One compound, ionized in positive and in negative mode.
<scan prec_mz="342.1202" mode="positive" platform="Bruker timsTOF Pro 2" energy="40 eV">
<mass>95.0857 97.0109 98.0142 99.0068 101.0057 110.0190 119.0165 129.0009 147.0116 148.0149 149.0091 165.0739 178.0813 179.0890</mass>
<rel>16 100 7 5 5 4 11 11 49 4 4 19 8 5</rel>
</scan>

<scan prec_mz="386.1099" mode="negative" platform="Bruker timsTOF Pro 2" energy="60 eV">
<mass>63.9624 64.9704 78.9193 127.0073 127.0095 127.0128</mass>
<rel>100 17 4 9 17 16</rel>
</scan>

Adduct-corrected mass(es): 341.1129 from 342.1202 as [M+H]+; 341.1117 from 386.1099 as [M+HCOO]-.
From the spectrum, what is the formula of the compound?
C16H23NO3S2
Fragment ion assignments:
from the [M+HCOO]- precursor, 127.0095 C5H5NOS-, 64.9704 HO2S-, 63.9624 O2S-
Putative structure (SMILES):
C1(CC(=O)NCC2(c3cccs3)CCCCC2)CS(=O)(=O)C1
